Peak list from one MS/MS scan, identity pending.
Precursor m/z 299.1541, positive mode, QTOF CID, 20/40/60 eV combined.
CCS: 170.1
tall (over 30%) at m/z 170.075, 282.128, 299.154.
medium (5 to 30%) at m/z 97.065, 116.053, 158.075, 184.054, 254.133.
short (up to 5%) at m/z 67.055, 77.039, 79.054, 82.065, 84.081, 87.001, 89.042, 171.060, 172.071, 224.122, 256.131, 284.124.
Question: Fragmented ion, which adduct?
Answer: [M+H]+
Question: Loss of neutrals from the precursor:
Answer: H3N (ammonia) to 282.128; CH3NO (formamide (or NH3 + CO)) to 254.133
Question: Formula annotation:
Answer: C13H22N4O2S
Question: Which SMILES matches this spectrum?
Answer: CC(C)(C)c1nsc(NCC2(C(N)=O)CCOCC2)n1
